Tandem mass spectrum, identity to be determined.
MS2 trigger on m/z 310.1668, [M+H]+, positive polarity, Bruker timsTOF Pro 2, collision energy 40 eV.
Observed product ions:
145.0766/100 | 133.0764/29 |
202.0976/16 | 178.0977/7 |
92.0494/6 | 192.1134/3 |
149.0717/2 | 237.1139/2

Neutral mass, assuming [M+H]+: 310.1668 - 1.0073 = 309.1595 Da.
Searched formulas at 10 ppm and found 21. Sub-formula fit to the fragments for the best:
C17H19N5O +1.8 ppm, 100%
C14H20FN5O2 -1.9 ppm, 99%
C15H24N3O2P -3.5 ppm, 99%
Equal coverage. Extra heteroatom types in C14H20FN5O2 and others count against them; C17H19N5O stands (+1.8 ppm, RDBE 11).
Top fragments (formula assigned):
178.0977 C9H12N3O+, loss of C8H8N2
145.0766 C9H9N2+, loss of C8H11N3O
133.0764 C8H9N2+, loss of C9H11N3O
92.0494 C6H6N+, loss of C11H14N4O
For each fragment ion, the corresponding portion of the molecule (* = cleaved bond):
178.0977 *CNc1cc(C(=O)N(C)C)ccn1
145.0766 *Cc1cnc2c(C)cccn12
133.0764 *c1cnc2c(C)cccn12
Final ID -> Cc1cccn2c(CNc3cc(C(=O)N(C)C)ccn3)cnc12 | C17H19N5O
